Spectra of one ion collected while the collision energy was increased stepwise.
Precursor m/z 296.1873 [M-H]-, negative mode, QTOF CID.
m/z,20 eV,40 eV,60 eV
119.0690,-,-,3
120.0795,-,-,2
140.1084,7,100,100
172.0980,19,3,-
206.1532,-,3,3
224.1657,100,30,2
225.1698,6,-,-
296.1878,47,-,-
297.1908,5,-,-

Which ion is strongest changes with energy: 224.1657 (C13H22NO2-) at the low end, 140.1084 (C8H14NO-) at the high end.
{"fragments": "224.1657 C13H22NO2-, 172.0980 C8H14NO3-, 140.1084 C8H14NO-", "formula": "C16H27NO4", "smiles": "C1CCC(CN(CCC(=O)O)C(=O)C2CCCC(C)C2)O1"}
